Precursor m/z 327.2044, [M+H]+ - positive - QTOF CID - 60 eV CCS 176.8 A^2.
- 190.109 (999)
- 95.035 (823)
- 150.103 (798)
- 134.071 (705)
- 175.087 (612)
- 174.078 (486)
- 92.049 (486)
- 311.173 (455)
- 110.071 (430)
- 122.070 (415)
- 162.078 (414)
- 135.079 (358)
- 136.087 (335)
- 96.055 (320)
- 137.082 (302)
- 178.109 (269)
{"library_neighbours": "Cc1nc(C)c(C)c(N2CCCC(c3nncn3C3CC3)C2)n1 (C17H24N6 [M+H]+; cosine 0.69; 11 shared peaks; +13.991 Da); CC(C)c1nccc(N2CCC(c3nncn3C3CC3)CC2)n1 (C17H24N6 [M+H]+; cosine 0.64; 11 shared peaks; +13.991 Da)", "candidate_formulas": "C13H31N2O5P (+0.2 ppm), C14H31ClN2O4 (-0.3 ppm), C16H22N8 (+1.2 ppm), C10H27ClN8O2 (+7.9 ppm); 25 CHNOPSFCl formulas within 10 ppm", "formula": "C16H22N8", "fragments": "190.109 C9H12N5+, 150.103 C8H12N3+, 134.071 C7H8N3+", "smiles": "Cc1nc(C2CCCN(c3cc(C(C)C)nc4ncnn34)C2)n[nH]1", "name": "3-(5-methyl-1H-1,2,4-triazol-3-yl)-1-[5-(propan-2-yl)-[1,2,4]triazolo[1,5-a]pyrimidin-7-yl]piperidine"}
